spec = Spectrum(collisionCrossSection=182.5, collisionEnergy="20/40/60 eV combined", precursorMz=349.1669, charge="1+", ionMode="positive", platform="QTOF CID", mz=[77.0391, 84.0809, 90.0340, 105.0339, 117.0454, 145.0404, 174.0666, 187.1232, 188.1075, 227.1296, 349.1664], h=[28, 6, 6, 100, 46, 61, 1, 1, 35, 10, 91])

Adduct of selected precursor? [M+H]+. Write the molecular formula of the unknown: C20H20N4O2. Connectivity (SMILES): O=C(NC1CCN(C(=O)c2ccccc2)CC1)c1cc2cccn2cn1.
